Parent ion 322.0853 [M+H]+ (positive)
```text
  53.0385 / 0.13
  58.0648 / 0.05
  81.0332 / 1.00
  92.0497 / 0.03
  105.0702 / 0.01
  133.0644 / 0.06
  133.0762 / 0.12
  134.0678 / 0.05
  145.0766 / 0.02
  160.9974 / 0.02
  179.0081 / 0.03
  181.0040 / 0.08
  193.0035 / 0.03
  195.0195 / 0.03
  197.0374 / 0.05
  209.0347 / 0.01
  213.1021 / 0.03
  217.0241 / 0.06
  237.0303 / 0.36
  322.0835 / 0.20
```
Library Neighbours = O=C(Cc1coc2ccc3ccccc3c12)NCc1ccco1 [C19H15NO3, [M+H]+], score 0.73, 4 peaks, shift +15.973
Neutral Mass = 321.0783
Formula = C14H15N3O4S
Smiles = CN1c2ccccc2N(CC(=O)NCc2ccco2)S1(=O)=O
Instrument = Orbitrap ID-X
Collision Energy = stepped or merged NCE 20/30/60
